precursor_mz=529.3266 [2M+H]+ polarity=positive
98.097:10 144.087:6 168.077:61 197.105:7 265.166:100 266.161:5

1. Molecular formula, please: C13H20N4O2
2. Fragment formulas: 265.166 C13H21N4O2+, 197.105 C8H13N4O2+, 168.077 C7H10N3O2+, 98.097 C6H12N+
3. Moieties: methoxy, urea, pyrazole
4. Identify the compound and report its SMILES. n1(CCOC)cc(NC(=O)N2CC=C(C)CC2)cn1
5. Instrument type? Bruker timsTOF Pro 2
6. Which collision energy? 40 eV
7. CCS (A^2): 234.4
